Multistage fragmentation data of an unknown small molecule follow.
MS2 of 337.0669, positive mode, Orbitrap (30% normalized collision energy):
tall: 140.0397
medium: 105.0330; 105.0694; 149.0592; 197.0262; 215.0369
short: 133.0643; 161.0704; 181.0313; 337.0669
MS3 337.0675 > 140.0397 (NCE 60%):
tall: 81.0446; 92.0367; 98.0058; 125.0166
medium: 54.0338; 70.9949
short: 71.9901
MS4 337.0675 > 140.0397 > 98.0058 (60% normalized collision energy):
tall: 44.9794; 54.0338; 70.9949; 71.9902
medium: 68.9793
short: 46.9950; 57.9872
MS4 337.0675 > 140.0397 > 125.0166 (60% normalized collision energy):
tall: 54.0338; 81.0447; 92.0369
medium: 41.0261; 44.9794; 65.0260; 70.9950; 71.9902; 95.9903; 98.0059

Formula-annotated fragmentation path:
C15H17N2O3S2+ -(C9H9O3S)-> C6H8N2S+ -(C2H4N)-> C4H4NS+
C15H17N2O3S2+ -(C9H9O3S)-> C6H8N2S+ -(CH3)-> C5H5N2S+
{"adduct": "[M+H]+", "formula": "C15H16N2O3S2", "smiles": "CSc1ccc(NS(=O)(=O)c2cccc3c2OCCC3)nc1"}
